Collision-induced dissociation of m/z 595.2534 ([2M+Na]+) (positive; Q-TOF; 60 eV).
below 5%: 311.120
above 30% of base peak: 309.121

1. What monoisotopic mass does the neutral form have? 286.1317
2. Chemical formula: C16H18N2O3
